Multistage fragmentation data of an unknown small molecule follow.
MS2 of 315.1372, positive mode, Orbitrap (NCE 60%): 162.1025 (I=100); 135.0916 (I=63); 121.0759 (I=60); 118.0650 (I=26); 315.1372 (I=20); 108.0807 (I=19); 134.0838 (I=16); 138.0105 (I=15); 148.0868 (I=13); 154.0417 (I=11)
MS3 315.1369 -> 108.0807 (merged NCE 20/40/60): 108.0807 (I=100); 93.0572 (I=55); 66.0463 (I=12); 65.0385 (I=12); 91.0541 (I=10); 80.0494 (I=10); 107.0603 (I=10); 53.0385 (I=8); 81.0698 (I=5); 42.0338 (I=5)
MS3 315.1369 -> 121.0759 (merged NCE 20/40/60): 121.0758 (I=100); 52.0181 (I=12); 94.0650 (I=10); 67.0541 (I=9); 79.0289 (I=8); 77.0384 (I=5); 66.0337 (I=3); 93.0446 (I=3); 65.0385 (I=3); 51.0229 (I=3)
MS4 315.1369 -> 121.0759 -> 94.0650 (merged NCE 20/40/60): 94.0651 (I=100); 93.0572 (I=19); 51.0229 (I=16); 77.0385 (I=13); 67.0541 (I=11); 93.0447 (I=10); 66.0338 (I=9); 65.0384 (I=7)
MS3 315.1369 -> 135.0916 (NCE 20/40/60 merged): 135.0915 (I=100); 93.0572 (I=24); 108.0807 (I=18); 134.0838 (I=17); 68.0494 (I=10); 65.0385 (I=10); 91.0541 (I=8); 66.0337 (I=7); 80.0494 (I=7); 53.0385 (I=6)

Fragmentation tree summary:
C17H20ClN4+ -(C10H11ClN2)-> C7H9N2+ -(CHN)-> C6H8N+
- Name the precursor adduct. [M+H]+
- Composition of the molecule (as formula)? C17H19ClN4
- Proposed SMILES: Clc1ccccc1N1CCN(c2cc(C3CC3)ncn2)CC1
- Common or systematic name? 4-[4-(2-chlorophenyl)piperazin-1-yl]-6-cyclopropylpyrimidine
